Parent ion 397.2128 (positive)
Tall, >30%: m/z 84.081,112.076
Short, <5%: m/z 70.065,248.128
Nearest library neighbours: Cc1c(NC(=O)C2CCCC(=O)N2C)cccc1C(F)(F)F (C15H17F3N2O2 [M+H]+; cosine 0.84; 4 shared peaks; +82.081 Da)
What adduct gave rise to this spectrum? [M+H]+
How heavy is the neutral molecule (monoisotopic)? 396.2049
From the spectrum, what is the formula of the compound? C23H28N2O4
Can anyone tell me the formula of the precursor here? C23H29N2O4+
Give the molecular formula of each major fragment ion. 248.128 C14H18NO3+, 112.076 C6H10NO+, 84.081 C5H10N+, 70.065 C4H8N+
Double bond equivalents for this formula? 11
Structure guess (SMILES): COc1cc(CNC2c3ccccc3CC2O)ccc1OCC(=O)N1CCCC1
MS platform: Bruker timsTOF Pro 2
Which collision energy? 40 eV
Collision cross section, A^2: 193.8
